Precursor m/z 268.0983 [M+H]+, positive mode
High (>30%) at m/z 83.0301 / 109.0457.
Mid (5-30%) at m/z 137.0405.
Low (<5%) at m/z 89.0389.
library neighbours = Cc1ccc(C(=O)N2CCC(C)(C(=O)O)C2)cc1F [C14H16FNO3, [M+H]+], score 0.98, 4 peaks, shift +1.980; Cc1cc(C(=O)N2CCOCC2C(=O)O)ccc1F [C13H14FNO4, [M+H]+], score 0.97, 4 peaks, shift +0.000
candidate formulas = C13H14FNO4 (+1.3 ppm), C9H13N7OS (+3.0 ppm), C13H17NO3S (-7.1 ppm); 20 CHNOPSFCl formulas within 10 ppm
formula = C13H14FNO4
diagnostic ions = 109.0457 = fluorobenzyl
smiles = Cc1ccc(C(=O)N2CCOCC2C(=O)O)cc1F
name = 4-(3-fluoro-4-methylbenzoyl)morpholine-3-carboxylic acid
instrument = Bruker timsTOF Pro 2
collision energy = 60 eV
ccs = 157.1
